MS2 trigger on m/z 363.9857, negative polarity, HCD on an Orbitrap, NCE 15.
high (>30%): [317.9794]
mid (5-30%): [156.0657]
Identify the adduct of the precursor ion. [M+HCOO]-
Chemical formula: C11H14BrNO3S
Connectivity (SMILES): O=C(NCC1(O)CCOCC1)c1cc(Br)cs1
